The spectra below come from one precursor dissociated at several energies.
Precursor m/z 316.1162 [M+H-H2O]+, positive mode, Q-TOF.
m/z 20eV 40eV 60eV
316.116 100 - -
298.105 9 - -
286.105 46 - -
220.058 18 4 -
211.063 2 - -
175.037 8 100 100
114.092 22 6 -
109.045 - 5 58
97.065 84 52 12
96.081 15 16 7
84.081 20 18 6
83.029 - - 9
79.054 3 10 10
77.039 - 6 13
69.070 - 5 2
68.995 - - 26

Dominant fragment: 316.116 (C15H17F3NO3+) at low energy, 175.037 (C8H6F3O+) at high energy.
Fragments: 286.105 C14H15F3NO2+, 220.058 C9H9F3NO2+, 175.037 C8H6F3O+, 114.092 C6H12NO+, 97.065 C6H9O+, 96.081 C6H10N+, 84.081 C5H10N+, 79.054 C6H7+
Formula: C15H18F3NO4
Smiles: O=C(Cc1ccc(OC(F)(F)F)cc1)NCC1(O)CCOCC1
